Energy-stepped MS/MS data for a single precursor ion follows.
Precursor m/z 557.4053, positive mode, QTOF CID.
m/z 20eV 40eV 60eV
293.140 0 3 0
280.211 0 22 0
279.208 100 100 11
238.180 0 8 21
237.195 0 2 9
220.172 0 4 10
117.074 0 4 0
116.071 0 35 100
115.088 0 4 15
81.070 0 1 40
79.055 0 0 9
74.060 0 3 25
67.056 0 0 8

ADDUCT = [2M+H]+
FRAGMENTS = 279.208 C16H27N2O2+; 115.088 C5H11N2O+; 81.070 C6H9+; 74.060 C3H8NO+
FORMULA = C16H26N2O2
SMILES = CC(=O)N1CC(NC(=O)CC(C2CCC2)C2CCC2)C1
